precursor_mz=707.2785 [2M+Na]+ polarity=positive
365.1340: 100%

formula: C16H18N6O3
fragments: 365.1340 C16H18N6NaO3+
instrument: Bruker timsTOF Pro 2
collision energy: 40 eV
ccs: 245.8
